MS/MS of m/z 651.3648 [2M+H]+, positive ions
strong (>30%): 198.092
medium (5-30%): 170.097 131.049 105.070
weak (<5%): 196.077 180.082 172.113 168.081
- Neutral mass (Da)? 325.1790
- Which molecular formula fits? C19H23N3O2
- Can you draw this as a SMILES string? CC1NC(=O)CCC1NC(=O)c1cccn1CCc1ccccc1
- Which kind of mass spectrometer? Bruker timsTOF Pro 2
- Collision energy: 60 eV
- CCS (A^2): 248.0
